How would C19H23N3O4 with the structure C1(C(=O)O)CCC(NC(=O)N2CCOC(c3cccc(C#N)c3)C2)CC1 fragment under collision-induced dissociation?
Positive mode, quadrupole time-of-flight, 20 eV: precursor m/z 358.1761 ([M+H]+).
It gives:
171.0913(2) C11H11N2+
189.1032(100) C11H13N2O+
232.1080(3) C12H14N3O2+
312.1720(16) C18H22N3O2+
313.1665(2)
340.1672(10) C19H22N3O3+
358.1784(65) C19H24N3O4+
